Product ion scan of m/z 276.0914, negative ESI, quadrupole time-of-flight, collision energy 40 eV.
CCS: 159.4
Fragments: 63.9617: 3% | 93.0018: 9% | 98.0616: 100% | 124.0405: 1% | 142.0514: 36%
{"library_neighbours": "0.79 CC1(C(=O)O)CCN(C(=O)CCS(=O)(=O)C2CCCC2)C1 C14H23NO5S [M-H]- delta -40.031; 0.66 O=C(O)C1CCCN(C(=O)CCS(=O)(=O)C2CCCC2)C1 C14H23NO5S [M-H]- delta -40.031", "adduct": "[M-H]-", "candidate_formulas": "C11H19NO5S (+1.0 ppm), C8H17F2NO7 (+4.9 ppm), C7H18F2N3O4P (-5.9 ppm), C11H16FNO6 (+9.1 ppm), C10H20N3O2PS (-9.8 ppm); 27 CHNOPSFCl formulas within 10 ppm", "formula": "C11H19NO5S", "fragments": "142.0514 C6H8NO3-, 98.0616 C5H8NO-, 93.0018 C2H5O2S-", "groups": "carboxylic acid; amide; sulfone", "smiles": "CCS(=O)(=O)CC(C)N(C)C(=O)C1CC1C(=O)O"}
